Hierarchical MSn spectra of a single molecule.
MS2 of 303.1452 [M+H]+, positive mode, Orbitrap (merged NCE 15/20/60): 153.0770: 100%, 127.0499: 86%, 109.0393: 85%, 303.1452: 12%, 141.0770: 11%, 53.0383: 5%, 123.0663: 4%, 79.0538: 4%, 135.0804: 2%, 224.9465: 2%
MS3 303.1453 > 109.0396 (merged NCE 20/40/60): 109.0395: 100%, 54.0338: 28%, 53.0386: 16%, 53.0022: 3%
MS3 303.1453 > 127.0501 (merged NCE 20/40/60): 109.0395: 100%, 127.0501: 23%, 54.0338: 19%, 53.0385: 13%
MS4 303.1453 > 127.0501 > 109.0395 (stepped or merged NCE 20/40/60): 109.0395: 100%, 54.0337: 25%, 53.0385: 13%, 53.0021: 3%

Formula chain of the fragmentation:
C15H19N4O3+ -(C10H14N2O2)-> C5H5N2O+
1. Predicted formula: C15H18N4O3
2. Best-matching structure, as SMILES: CCc1ccc(OCC(=O)NNC(=O)c2cc(C)[nH]n2)cc1
